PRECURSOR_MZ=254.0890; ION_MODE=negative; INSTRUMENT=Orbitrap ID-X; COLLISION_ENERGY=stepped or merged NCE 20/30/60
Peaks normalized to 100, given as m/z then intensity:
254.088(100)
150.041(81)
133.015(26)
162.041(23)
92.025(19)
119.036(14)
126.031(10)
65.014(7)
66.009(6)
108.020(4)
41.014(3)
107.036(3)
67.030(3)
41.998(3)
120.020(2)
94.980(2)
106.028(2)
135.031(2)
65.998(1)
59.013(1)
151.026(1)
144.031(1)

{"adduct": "[M-H]-", "formula": "C9H13N5O4", "class": "Organoheterocyclic compounds > Imidazopyrimidines > Purines and purine derivatives", "smiles": "Nc1nc(=O)c2ncn(COC(CO)CO)c2[nH]1", "name": "Ganciclovir", "reported_from": "Homo sapiens, Acremonium persicinum"}
